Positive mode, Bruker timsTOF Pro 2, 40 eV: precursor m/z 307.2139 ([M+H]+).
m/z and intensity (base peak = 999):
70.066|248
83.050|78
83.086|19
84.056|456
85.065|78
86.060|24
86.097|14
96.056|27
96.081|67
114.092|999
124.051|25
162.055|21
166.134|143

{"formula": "C16H26N4O2", "groups": "amide; secondary amine; pyrazole", "smiles": "O=C(CNCC1CCCO1)Nc1ccnn1C1CCCCC1"}
